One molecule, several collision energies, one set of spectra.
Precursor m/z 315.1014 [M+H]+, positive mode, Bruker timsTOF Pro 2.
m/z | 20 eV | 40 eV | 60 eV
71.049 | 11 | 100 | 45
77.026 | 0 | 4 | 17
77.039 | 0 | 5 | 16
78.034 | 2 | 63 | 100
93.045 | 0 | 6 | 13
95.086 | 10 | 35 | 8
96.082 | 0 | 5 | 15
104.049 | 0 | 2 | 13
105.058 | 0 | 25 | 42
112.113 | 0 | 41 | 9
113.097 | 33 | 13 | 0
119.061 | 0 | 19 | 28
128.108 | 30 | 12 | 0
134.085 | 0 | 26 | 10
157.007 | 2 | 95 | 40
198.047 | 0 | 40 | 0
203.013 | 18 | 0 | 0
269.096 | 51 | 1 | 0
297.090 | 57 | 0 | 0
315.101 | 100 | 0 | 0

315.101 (C13H19N2O5S+) dominates at low energy and 78.034 (C5H4N+) at high energy.
1. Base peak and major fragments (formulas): 297.090 C13H17N2O4S+; 269.096 C12H17N2O3S+; 203.013 C6H7N2O4S+; 198.047 C8H10N2O2S+; 157.007 C5H5N2O2S+; 128.108 C7H14NO+; 113.097 C7H13O+; 112.113 C7H14N+
2. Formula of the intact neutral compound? C13H18N2O5S
3. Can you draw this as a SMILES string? CCC(NS(=O)(=O)c1ccc(C(=O)O)nc1)C1CCCO1
